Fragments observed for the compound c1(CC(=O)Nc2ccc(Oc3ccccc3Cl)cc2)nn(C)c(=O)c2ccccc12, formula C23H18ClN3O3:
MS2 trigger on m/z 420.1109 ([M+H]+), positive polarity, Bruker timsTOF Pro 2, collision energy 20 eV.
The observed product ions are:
big peaks [30-100%]	173.0714 [C10H9N2O+] / 201.0662 [C11H9N2O2+] / 420.1112 [C23H19ClN3O3+]
mid-size peaks [5-30%]	402.0998 [C23H17ClN3O2+] / 220.0523 [C12H11ClNO+]
Collision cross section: 201.6
